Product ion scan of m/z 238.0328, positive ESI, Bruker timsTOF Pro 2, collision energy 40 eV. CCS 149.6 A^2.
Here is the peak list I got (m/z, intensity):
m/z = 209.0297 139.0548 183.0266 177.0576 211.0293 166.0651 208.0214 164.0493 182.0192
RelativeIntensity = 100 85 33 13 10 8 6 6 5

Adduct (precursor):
[M+H-H2O]+
Neutral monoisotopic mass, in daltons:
255.0354
Elemental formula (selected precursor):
C14H8NOS+
Exercise: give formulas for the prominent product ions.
209.0297 C13H7NS+; 208.0214 C13H6NS+; 183.0266 C12H7S+; 182.0192 C12H6S+
Annotation, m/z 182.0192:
C12H6S+
Determine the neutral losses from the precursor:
CH2O (formaldehyde) to 208.0214
Which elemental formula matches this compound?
C14H9NO2S
How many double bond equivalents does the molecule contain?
11
functional_groups:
carboxylic acid; nitrile; benzene ring
Top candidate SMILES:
N#Cc1ccccc1Sc1ccc(C(=O)O)cc1
